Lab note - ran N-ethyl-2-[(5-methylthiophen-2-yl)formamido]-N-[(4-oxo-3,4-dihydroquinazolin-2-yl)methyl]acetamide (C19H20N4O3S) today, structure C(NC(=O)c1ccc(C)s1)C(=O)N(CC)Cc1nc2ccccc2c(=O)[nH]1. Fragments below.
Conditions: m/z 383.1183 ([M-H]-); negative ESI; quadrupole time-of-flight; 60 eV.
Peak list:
    116.0368 2%
    116.0389 2%
    118.0294 3%
    144.0334 4%
    145.0411 73%
    158.0489 40%
    173.0588 3%
    174.0675 14%
    200.0823 6%
    202.0996 100%
